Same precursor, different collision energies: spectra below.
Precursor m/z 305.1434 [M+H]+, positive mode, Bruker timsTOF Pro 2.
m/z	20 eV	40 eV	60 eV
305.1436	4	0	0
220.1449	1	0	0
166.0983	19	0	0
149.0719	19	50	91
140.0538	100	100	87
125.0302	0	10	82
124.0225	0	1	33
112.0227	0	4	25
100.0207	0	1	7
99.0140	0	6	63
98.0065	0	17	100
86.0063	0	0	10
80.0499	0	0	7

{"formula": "C15H20N4OS", "smiles": "CCC(C)(NC(=O)c1cc(C2CC2)n(C)n1)c1nccs1"}
